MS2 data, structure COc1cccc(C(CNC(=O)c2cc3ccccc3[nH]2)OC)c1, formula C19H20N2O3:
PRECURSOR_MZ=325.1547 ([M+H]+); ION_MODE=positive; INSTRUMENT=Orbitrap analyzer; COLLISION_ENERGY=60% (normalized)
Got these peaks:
89.038 <7%>(C7H5+) 116.049 <13%>(C8H6N+) 134.060 <3%>(C8H8NO+) 144.044 <100%>(C9H6NO+)
